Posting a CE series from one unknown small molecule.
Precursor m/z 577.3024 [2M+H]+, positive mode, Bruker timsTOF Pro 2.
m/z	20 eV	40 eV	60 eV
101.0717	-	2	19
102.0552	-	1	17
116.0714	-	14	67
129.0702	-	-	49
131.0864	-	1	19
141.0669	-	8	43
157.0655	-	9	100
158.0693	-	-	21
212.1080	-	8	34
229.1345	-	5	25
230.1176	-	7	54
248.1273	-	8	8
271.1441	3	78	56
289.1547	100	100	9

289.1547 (C16H21N2O3+) dominates at low energy and 157.0655 (C11H9O+) at high energy.
formula: C16H20N2O3
smiles: CC(=O)N1CC(NC(=O)C2(O)CCc3ccccc3C2)C1
